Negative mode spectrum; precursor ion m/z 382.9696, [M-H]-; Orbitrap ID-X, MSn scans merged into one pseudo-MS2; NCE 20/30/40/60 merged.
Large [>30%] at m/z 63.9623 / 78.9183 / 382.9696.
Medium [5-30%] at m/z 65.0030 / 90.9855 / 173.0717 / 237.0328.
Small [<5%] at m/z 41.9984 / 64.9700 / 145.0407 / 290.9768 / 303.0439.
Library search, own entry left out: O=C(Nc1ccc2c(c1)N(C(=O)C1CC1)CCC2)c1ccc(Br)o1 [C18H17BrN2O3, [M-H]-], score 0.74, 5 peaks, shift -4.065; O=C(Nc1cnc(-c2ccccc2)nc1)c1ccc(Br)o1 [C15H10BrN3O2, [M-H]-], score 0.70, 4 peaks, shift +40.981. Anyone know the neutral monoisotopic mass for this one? 383.9779. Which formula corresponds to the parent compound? C14H13BrN2O4S. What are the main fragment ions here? 237.0328 C10H9N2O3S-, 78.9183 Br-, 63.9623 O2S-. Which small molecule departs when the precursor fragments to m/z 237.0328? C4H3BrO. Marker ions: 78.9183 = bromide; 41.9984 = cyanate. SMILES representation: O=C(Nc1cccc(N2CCCS2(=O)=O)c1)c1ccc(Br)o1.
